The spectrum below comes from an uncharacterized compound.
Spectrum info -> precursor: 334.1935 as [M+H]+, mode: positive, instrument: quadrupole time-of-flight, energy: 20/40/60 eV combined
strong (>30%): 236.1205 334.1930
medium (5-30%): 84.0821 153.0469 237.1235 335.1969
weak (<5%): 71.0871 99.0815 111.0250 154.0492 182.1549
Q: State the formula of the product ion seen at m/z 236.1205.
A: C12H15FN3O+
Q: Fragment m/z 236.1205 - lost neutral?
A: C6H10O
Q: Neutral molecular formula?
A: C18H24FN3O2
Q: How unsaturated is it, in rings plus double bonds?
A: 8
Q: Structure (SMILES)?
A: CCC(CC)C(=O)N1CCC(Nc2nc3cc(F)ccc3o2)CC1
